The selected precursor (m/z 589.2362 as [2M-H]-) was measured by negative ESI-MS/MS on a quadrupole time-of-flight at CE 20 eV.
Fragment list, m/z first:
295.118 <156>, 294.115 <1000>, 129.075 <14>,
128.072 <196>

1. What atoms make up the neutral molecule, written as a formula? C15H18FNO4
2. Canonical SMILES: O=C(NCC(C(=O)O)c1ccc(F)cc1)C1CCOCC1
